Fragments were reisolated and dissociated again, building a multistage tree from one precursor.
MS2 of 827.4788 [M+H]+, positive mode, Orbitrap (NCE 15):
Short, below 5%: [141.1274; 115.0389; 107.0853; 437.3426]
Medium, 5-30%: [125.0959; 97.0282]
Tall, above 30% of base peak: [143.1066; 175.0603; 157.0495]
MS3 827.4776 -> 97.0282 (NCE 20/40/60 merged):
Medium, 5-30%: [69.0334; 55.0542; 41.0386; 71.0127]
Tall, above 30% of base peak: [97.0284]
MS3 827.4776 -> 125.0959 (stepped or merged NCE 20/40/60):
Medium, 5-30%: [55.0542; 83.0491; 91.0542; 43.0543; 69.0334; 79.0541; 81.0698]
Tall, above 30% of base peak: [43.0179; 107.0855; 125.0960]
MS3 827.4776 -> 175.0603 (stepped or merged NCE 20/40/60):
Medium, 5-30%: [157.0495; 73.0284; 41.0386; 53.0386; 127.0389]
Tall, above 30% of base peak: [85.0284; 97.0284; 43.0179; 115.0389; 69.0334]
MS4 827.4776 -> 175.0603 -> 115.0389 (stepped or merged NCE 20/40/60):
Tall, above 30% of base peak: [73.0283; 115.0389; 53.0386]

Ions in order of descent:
C43H71O15+ -(C38H66O13)-> C5H5O2+
C43H71O15+ -(C35H58O14)-> C8H13O+
C43H71O15+ -(C36H60O10)-> C7H11O5+ -(C2H4O2)-> C5H7O3+
Question: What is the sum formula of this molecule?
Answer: C43H70O15
Question: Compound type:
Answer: Steroidal glycosides
Question: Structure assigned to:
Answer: Astragaloside II
Question: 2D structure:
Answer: CC(=O)OC1C(OC2CCC34CC35CCC3(C)C(C6(C)CCC(C(C)(C)O)O6)C(O)CC3(C)C5CC(OC3OC(CO)C(O)C(O)C3O)C4C2(C)C)OCC(O)C1O
